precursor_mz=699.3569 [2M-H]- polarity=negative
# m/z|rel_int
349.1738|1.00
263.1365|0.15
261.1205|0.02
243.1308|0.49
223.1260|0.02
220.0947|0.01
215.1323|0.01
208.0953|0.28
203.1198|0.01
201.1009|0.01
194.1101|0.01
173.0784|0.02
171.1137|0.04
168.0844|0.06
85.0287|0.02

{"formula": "C16H25F3N2O3", "fragments": "208.0953 C9H13F3NO-, 171.1137 C8H15N2O2-", "name": "3-{4-[3-(trifluoromethyl)cyclohexanecarbonyl]piperazin-1-yl}butanoic acid", "smiles": "CC(CC(=O)O)N1CCN(C(=O)C2CCCC(C(F)(F)F)C2)CC1", "instrument": "Bruker timsTOF Pro 2", "collision_energy": "60 eV", "ccs": "268.1"}
